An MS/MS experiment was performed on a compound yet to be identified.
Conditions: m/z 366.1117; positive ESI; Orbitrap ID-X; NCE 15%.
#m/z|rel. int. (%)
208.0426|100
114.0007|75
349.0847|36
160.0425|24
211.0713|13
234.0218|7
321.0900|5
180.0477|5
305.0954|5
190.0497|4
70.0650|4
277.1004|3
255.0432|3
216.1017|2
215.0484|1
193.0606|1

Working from [M+H]+: M = 366.1117 - 1.0073 = 365.1044 Da.
Considering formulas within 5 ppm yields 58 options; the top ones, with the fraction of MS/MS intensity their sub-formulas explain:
C14H21F2N3O2S2 +0.3 ppm, 99%
C16H19N3O5S -0.3 ppm, 100%
C10H20N7O4PS +2.5 ppm, 97%
C16H19N3O5S explains the most fragment signal, so it is taken as the formula (-0.3 ppm, 9 rings plus double bonds).
Fragments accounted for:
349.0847 C16H17N2O5S+, loss of ammonia (H3N)
321.0900 C15H17N2O4S+, loss of formamide (or NH3 + CO) (CH3NO)
305.0954 C15H17N2O3S+, loss of CH3NO2
234.0218 C11H8NO3S+, loss of C5H12N2O2
211.0713 C9H11N2O4+, loss of C7H9NOS
208.0426 C10H10NO2S+, loss of C6H10N2O3
190.0497 C10H8NO3+, loss of C6H12N2O2S
160.0425 C6H10NO2S+, loss of C10H10N2O3
114.0007 C4H4NOS+, loss of C12H16N2O4
These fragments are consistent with amoxicillin, C16H19N3O5S (OC(=O)C1N2C(=O)C(NC(=O)C(N)c3ccc(O)cc3)C2SC1(C)C).
